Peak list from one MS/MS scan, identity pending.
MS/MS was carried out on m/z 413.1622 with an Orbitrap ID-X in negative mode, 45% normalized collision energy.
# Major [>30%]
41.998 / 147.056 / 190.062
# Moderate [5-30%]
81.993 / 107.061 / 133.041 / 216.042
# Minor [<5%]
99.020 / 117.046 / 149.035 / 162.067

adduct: [M-H]-
formula: C24H22N4O3
smiles: c1(-c2ccc(C)cc2)cccc(CNC(=O)Nc2cccc(N3C(=O)CNC3=O)c2)c1
